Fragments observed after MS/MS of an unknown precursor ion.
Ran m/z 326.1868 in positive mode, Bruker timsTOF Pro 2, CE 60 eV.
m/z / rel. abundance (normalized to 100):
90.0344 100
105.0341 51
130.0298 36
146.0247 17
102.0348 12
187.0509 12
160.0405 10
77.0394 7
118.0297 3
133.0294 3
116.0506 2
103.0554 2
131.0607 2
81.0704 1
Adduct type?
[M+H]+
What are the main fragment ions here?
187.0509 C10H7N2O2+; 130.0298 C8H4NO+; 118.0297 C7H4NO+; 105.0341 C7H5O+; 102.0348 C7H4N+; 90.0344 C6H4N+; 77.0394 C6H5+
Ion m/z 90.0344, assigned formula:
C6H4N+
Indicative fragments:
105.0341 = benzoyl; 77.0394 = phenyl
What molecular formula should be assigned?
C19H23N3O2
So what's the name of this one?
N-[(1R,2S)-2-cyclohexylcyclopropyl]-2-(5-methyl-1,3,4-oxadiazol-2-yl)benzamide
Predicted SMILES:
Cc1nnc(-c2ccccc2C(=O)NC2CC2C2CCCCC2)o1
